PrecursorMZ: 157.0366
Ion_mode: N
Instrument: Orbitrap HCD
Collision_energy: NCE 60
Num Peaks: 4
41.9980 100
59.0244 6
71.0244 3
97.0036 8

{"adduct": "[M-H]-", "formula": "C4H6N4O3", "fragments": "59.0244 CH3N2O-, 41.9980 CNO-", "diagnostic_ions": "41.9980 = cyanate", "class": "Organoheterocyclic compounds > Azoles > Imidazoles", "np_class": "Alkaloids > Pseudoalkaloids > Purine alkaloids", "smiles": "NC(=O)NC1NC(=O)NC1=O", "name": "allantoin", "reported_from": "Aristolochia mollissima, Aristolochia kaempferi, Solanum lycopersicum, among others"}
